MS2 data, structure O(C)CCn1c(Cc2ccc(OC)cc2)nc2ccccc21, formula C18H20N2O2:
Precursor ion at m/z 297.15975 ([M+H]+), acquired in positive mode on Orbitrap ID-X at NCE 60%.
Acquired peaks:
dominant (over 30%):
59.04882 [C3H7O+] / 121.06446 [C8H9O+] / 131.06006 [C8H7N2+] / 145.07575 [C9H9N2+]
intermediate (5 to 30%):
118.06477 / 157.07577 [C10H9N2+] / 159.09145 [C10H11N2+] / 239.11815 [C15H15N2O+]
